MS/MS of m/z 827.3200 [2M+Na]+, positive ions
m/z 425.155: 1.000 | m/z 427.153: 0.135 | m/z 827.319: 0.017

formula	C18H30N2O4S2
instrument	Bruker timsTOF Pro 2
collision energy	20/40/60 eV combined
ccs	284.6
